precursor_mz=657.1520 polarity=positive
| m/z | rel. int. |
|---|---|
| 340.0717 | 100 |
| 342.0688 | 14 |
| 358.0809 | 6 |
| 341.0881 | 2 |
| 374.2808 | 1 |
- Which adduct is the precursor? [2M+Na]+
- From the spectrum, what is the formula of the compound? C17H16ClNO3
- Instrument: Bruker timsTOF Pro 2
- Collision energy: stepped 20/40/60 eV
- CCS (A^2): 260.8
